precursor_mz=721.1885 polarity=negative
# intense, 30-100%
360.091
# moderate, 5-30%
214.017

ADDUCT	[2M-H]-
FORMULA	C18H19NO5S
FRAGMENTS	360.091 C18H18NO5S-; 214.017 C8H8NO4S-
SMILES	O=S(=O)(NCC1CCOc2ccccc21)c1cccc2c1OCCO2
INSTRUMENT	Bruker timsTOF Pro 2
COLLISION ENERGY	40 eV
CCS	252.7
